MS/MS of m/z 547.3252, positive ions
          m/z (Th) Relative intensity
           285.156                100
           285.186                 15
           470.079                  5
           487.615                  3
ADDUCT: [2M+Na]+
FORMULA: C15H22N2O2
INSTRUMENT: Bruker timsTOF Pro 2
COLLISION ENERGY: 20 eV
CCS: 229.1
